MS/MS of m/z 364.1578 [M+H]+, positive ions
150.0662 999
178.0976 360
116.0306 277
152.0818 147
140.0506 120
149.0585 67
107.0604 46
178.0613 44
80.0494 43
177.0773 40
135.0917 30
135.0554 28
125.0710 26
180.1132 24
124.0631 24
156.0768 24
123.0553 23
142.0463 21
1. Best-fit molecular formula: C17H19F2N5O2
2. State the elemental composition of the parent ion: C17H20F2N5O2+
3. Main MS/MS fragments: 178.0976 C9H12N3O+, 178.0613 C8H8N3O2+, 177.0773 C8H9N4O+, 152.0818 C7H10N3O+, 150.0662 C7H8N3O+, 149.0585 C7H7N3O+, 116.0306 C5H4F2N+, 107.0604 C6H7N2+
4. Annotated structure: CCn1nc2c(cc1=O)CN(C(=O)NC(C)c1c(F)cncc1F)CC2
5. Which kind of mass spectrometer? Orbitrap ID-X
6. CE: NCE 60
